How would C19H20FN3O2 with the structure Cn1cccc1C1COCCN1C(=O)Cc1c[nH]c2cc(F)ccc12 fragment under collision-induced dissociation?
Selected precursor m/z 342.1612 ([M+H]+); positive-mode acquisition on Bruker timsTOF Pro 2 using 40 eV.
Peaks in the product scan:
strong (>30%): 148.057
medium (5-30%): 72.045 86.061 124.077 219.093
weak (<5%): 96.081
